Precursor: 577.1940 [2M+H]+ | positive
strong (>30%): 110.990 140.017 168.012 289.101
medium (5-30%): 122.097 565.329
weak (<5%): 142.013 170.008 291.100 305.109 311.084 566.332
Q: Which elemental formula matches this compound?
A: C15H16N2O2S
Q: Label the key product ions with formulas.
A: 168.012 C7H6NO2S+; 140.017 C6H6NOS+; 110.990 C5H3OS+
Q: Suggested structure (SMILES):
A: Cc1cccc(C)c1NC(=O)CNC(=O)c1cccs1
Q: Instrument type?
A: Bruker timsTOF Pro 2
Q: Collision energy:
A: stepped 20/40/60 eV
Q: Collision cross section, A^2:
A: 228.4
